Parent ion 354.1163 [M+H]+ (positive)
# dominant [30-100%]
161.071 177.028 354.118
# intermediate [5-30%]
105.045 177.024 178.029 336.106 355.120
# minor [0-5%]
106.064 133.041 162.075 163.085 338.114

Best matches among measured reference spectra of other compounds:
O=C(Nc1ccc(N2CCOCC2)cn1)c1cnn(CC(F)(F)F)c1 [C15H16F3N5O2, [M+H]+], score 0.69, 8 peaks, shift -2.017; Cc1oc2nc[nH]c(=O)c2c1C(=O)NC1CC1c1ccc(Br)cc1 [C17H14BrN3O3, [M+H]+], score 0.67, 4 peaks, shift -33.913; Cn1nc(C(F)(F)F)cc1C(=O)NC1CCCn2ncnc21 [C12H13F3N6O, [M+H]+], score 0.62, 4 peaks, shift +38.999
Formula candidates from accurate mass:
C15H14F3N5O2 (-2.7 ppm), C15H17F2N5OS (-9.0 ppm), C8H16F5N7OS (+9.4 ppm); 84 CHNOPSFCl formulas within 10 ppm
Which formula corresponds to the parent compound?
C15H14F3N5O2
Deduce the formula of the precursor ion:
C15H15F3N5O2+
Major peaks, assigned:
336.106 C15H13F3N5O+, 177.028 C6H4F3N2O+, 161.071 C9H9N2O+, 105.045 C6H5N2+
Which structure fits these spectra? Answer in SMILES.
O=C(Nc1ccc(N2CCCC2=O)cn1)c1cnn(CC(F)(F)F)c1
Instrument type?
Bruker timsTOF Pro 2
Which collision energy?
stepped 20/40/60 eV
CCS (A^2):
183.1
